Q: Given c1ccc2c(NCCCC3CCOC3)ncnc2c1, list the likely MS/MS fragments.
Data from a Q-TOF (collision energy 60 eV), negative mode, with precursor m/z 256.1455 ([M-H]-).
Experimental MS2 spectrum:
115.0288:8 117.0452:92 142.0407:100 144.0550:14
